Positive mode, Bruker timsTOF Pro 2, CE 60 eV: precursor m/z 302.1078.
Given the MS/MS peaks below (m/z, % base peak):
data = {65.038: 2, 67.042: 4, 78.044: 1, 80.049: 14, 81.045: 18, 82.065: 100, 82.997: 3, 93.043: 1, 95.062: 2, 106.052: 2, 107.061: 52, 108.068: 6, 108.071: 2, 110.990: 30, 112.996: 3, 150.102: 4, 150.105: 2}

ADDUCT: [M+H]+
FORMULA: C14H15N5OS
SMILES: CC(c1nnc(-c2cccs2)o1)N1CC(n2cccn2)C1
